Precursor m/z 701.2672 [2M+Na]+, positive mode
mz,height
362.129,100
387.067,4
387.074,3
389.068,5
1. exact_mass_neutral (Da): 339.1383
2. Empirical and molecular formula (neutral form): C19H18FN3O2
3. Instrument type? Bruker timsTOF Pro 2
4. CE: 20 eV
5. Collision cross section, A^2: 254.9
